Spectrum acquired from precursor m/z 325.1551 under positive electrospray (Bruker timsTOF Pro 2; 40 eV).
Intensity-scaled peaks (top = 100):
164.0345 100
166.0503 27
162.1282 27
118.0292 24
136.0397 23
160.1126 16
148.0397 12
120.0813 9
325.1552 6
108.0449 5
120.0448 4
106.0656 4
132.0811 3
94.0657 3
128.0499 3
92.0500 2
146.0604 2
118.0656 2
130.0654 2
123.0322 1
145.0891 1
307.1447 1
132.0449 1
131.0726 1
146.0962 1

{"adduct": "[M+H]+", "neutral_mass": "324.1474", "precursor_ion": "C19H21N2O3+", "fragments": "166.0503 C8H8NO3+; 164.0345 C8H6NO3+; 162.1282 C11H16N+", "formula": "C19H20N2O3", "rdbe": "11", "groups": "carboxylic acid, amide, benzene ring, pyridine", "smiles": "Cc1c(C(=O)O)cncc1C(=O)N1CCCC(C)c2ccccc21"}
